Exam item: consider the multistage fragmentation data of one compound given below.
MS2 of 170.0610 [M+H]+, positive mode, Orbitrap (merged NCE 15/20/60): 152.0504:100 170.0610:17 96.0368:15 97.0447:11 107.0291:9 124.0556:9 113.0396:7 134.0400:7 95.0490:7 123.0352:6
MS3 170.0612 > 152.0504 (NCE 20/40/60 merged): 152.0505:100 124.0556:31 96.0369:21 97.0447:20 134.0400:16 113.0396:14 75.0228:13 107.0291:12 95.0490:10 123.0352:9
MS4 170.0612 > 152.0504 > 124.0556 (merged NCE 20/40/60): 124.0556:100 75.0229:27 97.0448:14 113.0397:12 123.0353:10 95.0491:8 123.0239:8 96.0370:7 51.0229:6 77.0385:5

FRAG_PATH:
C8H9FNO2+ -(H2O)-> C8H7FNO+ -(CO)-> C7H7FN+
Question: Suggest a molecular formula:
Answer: C8H8FNO2
Question: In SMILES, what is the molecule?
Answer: CNc1ccc(F)cc1C(=O)O
